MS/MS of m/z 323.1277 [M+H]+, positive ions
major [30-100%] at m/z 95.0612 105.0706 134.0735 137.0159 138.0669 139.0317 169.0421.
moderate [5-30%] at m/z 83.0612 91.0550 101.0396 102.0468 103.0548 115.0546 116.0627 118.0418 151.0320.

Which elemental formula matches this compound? C15H19ClN4O2. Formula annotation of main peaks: 169.0421 C9H10ClO+; 139.0317 C8H8Cl+; 138.0669 C6H8N3O+; 137.0159 C8H6Cl+; 105.0706 C8H9+; 103.0548 C8H7+; 102.0468 C8H6+; 95.0612 C5H7N2+. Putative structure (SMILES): COCC(NC(=O)NCc1ccnn1C)c1ccc(Cl)cc1. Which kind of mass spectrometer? Bruker timsTOF Pro 2. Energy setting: 40 eV. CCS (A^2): 177.5.
